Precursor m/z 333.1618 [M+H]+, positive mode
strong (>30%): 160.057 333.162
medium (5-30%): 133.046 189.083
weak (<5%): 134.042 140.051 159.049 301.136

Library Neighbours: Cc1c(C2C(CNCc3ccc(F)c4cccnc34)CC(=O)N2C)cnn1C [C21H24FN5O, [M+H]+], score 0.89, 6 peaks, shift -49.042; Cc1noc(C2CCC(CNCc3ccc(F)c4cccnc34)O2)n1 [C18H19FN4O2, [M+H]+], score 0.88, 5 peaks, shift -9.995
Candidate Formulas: C18H21FN2O3 (+2.7 ppm), C11H26F2N4OS2 (+8.8 ppm), C8H25FN8OS2 (-9.5 ppm); 53 CHNOPSFCl formulas within 10 ppm
Formula: C18H21FN2O3
Smiles: COC(=O)C1(CNCc2cc(F)cc3cccnc23)CCOCC1
Instrument: Bruker timsTOF Pro 2
Collision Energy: stepped 20/40/60 eV
Ccs: 176.7
